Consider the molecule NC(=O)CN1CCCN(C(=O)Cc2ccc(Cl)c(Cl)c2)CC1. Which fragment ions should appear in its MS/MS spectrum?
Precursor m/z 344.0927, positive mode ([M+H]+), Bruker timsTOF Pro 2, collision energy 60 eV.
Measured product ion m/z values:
- +++ [30-100%]: 158.9768 [C7H5Cl2+]
- ++ [5-30%]: 70.0648 [C4H8N+] 113.1071 [C6H13N2+] 122.9996 [C7H4Cl+] 150.0245 206.0368 [C11H9ClNO+] 256.0317 [C12H12Cl2NO+]
- + [0-5%]: 68.0497 [C4H6N+] 82.0645 [C5H8N+] 84.0806 [C5H10N+] 85.0756 [C4H9N2+] 149.0168 162.9671 258.0232
CCS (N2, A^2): 172.2
